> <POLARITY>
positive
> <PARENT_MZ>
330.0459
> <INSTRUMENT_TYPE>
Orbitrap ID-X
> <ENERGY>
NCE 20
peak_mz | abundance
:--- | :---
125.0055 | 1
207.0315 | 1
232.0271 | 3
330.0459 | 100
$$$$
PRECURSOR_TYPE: [M+H]+. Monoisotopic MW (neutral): 329.0390. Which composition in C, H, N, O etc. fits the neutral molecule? C16H12ClN3OS. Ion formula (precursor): C16H13ClN3OS+. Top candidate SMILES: Cc1ccc(C(=O)Nc2cnc(-c3cccc(Cl)c3)nc2)s1.
